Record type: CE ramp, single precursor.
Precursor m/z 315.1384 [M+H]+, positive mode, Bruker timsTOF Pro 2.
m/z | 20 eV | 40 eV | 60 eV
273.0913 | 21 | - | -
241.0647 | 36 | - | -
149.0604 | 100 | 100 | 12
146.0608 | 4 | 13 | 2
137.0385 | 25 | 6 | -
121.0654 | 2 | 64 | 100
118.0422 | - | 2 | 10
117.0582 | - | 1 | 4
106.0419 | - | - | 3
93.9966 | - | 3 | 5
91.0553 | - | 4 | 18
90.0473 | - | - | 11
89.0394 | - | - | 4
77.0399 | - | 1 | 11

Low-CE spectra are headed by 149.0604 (C9H9O2+); high-CE spectra are headed by 121.0654 (C8H9O+).
Q: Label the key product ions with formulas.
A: 273.0913 C11H17N2O4S+, 241.0647 C10H13N2O3S+, 149.0604 C9H9O2+, 146.0608 C9H8NO+, 121.0654 C8H9O+, 118.0422 C8H6O+, 91.0553 C7H7+, 90.0473 C7H6+
Q: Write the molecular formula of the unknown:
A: C14H22N2O4S
Q: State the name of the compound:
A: methyl 4-({methyl[methyl(propan-2-yl)sulfamoyl]amino}methyl)benzoate
Q: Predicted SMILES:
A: COC(=O)c1ccc(CN(C)S(=O)(=O)N(C)C(C)C)cc1
